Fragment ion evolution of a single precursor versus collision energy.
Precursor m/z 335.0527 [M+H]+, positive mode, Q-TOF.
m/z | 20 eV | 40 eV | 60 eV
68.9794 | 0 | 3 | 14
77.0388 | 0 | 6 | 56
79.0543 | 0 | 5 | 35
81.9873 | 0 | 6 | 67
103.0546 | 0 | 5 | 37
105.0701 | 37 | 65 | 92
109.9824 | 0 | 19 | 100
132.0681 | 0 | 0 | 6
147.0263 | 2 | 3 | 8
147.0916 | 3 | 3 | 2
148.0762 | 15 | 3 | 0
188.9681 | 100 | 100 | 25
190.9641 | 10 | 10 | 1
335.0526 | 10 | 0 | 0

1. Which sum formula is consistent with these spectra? C15H14N2O3S2
2. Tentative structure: Cc1ccccc1Cc1noc(-c2csc(S(C)(=O)=O)c2)n1
